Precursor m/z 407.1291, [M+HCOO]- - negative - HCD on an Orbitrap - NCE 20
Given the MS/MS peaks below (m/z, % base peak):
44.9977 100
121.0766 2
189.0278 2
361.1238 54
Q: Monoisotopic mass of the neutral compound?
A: 362.1310
Q: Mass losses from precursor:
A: CH2O2 (formic acid from the adduct) to 361.1238
Q: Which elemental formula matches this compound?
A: C18H20ClFN4O
Q: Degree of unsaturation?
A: 10
Q: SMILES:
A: Cn1ncc(C(=O)NC2CCN(c3ccc(Cl)c(F)c3)C2)c1C1CC1
